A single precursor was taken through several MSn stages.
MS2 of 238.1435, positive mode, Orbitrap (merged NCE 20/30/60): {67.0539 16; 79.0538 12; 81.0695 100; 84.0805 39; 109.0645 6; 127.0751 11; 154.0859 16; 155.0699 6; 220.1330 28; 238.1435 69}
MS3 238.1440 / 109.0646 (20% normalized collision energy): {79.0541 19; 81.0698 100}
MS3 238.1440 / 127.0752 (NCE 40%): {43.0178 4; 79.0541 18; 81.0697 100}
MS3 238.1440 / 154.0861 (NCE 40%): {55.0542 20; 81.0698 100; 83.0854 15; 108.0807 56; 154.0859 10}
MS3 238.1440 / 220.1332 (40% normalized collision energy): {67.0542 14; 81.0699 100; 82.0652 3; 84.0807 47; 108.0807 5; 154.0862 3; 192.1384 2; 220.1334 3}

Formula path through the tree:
C13H20NO3+, minus C6H11NO2 gives C7H9O+
C13H20NO3+, minus C6H9NO gives C7H11O2+
C13H20NO3+, minus C5H8O gives C8H12NO2+
C13H20NO3+, minus H2O gives C13H18NO2+
{"adduct": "[M+H-H2O]+", "formula": "C13H21NO4", "smiles": "O=C(O)C1CCCC(C(=O)NCC2(CO)CC2)C1"}
